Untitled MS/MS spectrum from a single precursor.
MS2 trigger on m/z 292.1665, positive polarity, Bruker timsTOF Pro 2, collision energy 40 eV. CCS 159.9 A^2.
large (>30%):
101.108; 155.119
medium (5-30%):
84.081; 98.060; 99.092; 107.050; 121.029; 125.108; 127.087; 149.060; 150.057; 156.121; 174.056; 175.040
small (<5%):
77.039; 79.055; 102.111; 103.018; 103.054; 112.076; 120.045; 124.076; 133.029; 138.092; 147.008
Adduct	[M+H]+
Formula	C15H21N3O3
Groups	amide; secondary amine; benzene ring; piperazine
Name	4-[3-(2-methylpiperazin-1-yl)-3-oxopropoxy]benzamide
Smiles	CC1CNCCN1C(=O)CCOc1ccc(C(N)=O)cc1
